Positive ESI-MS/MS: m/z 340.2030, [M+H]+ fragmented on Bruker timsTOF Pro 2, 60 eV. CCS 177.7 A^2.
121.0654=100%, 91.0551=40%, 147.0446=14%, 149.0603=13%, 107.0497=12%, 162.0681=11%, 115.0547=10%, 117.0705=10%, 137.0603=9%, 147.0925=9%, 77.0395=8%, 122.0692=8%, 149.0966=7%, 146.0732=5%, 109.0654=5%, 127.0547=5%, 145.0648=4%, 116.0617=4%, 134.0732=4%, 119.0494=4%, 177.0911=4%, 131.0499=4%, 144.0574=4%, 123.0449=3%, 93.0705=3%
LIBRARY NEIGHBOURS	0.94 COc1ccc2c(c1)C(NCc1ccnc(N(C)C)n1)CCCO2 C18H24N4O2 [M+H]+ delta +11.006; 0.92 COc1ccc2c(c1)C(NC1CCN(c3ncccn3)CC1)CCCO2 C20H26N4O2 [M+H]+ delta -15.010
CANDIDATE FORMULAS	C14H31Cl2N5 (+0.2 ppm), C11H27FN7O2P (+2.8 ppm), C20H25N3O2 (+3.1 ppm), C15H26ClN7 (+5.6 ppm), C10H29N9S2 (-8.9 ppm); 27 CHNOPSFCl formulas within 10 ppm
FORMULA	C20H25N3O2
PRECURSOR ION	C20H26N3O2+
FRAGMENTS	149.0603 C9H9O2+; 147.0446 C9H7O2+; 121.0654 C8H9O+; 107.0497 C7H7O+; 91.0551 C7H7+
DIAGNOSTIC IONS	91.0551 = benzyl/tropylium; 77.0395 = phenyl
SMILES	COc1ccc2c(c1)C(NC1CCN(c3ccccn3)C1)CCCO2
